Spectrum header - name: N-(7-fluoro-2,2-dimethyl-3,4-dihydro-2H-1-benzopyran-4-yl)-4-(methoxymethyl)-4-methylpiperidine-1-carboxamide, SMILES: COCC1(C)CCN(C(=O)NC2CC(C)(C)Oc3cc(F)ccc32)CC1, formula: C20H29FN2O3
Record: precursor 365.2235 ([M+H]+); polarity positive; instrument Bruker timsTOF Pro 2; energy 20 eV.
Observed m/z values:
[144.1386,5] = C8H18NO+; [170.1180,37] = C9H16NO2+; [179.0873,100] = C11H12FO+; [187.1446,44] = C9H19N2O2+; [345.2180,2] = C20H29N2O3+; [365.2245,25] = C20H30FN2O3+
CCS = 191.5
